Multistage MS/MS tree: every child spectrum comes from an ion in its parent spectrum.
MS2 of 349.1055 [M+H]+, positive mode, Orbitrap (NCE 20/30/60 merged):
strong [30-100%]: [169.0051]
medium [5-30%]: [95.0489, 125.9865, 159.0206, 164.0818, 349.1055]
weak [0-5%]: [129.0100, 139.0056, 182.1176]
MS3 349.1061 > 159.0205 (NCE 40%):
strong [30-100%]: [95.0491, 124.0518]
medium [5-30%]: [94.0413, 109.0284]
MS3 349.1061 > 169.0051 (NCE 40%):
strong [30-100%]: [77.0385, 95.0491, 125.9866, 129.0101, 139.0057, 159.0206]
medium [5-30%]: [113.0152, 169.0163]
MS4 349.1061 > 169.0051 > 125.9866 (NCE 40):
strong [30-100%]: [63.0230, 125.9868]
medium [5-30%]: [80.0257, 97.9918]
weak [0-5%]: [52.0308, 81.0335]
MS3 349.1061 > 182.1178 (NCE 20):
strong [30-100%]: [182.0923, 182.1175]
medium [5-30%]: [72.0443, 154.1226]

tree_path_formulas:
C16H18ClN4O3+ -(C8H12N4O)-> C8H6ClO2+ -(C2H3O)-> C6H3ClO+
Molecular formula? C16H17ClN4O3. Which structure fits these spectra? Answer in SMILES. COc1cc(C(=O)NC2CCN(c3cc(=O)[nH]cn3)C2)ccc1Cl.
